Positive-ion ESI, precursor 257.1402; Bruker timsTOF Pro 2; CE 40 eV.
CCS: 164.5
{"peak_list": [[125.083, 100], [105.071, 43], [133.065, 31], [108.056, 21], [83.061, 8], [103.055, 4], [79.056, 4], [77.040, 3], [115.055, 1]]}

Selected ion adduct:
[M+H]+
Enter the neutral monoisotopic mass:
256.1324
Formula, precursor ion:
C14H17N4O+
Can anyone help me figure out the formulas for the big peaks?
133.065 C9H9O+, 125.083 C5H9N4+, 108.056 C5H6N3+, 105.071 C8H9+, 103.055 C8H7+, 79.056 C6H7+, 77.040 C6H5+
Which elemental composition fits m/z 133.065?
C9H9O+
Loss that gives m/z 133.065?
C5H8N4
Substructure-indicative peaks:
77.040 = phenyl
Based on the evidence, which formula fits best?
C14H16N4O
Rings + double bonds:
9
Key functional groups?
aniline nitrogen, benzene ring, pyrimidine
Structure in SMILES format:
Cc1cc(NC2CCOc3ccccc32)nc(N)n1
